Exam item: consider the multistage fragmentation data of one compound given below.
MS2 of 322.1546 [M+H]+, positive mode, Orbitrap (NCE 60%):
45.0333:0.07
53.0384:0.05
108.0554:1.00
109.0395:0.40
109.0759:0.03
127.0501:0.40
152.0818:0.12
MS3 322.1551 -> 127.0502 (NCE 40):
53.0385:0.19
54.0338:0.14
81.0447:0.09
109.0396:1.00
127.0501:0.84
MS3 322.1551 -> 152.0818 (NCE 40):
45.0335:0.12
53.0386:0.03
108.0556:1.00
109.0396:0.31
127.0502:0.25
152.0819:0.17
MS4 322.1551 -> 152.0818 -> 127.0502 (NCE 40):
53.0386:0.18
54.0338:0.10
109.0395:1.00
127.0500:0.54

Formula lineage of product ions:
C19H20N3O2+ -(C12H10O)-> C7H10N3O+
1. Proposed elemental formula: C19H19N3O2
2. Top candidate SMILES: c1ccccc1-c1ccccc1OCCNC(=O)c1cc(C)[nH]n1
